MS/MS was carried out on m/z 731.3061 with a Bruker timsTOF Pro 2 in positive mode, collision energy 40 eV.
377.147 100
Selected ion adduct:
[2M+Na]+
exact_mass_neutral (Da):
354.1580
State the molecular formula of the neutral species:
C20H22N2O4
Fragment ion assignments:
377.147 C20H22N2NaO4+
